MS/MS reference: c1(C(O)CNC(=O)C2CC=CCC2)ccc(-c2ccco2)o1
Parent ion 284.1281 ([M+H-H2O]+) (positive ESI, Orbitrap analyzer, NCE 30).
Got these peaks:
LOW ABUNDANCE | 79.054 94.029 80.049 109.065 108.044 159.044
LESS ABUNDANT | 158.060 148.076 130.065
ABUNDANT | 81.070 176.071
